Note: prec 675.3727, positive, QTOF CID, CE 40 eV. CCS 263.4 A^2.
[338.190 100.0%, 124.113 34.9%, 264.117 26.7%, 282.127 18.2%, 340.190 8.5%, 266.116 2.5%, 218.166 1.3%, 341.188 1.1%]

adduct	[2M+H]+
formula	C17H27N3O2S
fragments	282.127 C13H20N3O2S+, 264.117 C13H18N3OS+, 124.113 C8H14N+
rdbe	6
groups	sulfone, tertiary amine, pyridine, piperidine
smiles	C=CCN1CCC(Nc2ccc(S(=O)(=O)C(C)(C)C)nc2)CC1
